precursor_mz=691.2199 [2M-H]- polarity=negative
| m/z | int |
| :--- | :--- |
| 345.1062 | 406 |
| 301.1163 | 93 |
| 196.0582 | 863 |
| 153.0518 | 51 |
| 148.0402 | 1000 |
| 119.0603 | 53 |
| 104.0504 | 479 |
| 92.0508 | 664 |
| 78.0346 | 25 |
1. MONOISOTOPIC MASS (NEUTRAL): 346.1129
2. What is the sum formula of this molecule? C18H16F2N2O3
3. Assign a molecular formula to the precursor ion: C36H31F4N4O6-
4. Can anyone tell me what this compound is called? 2-{[2-(3,4-difluorophenyl)cyclopropyl]formamido}-3-(pyridin-4-yl)propanoic acid
5. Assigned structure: O=C(O)C(Cc1ccncc1)NC(=O)C1CC1c1ccc(F)c(F)c1
6. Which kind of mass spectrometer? Bruker timsTOF Pro 2
7. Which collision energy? 60 eV
8. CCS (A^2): 251.4
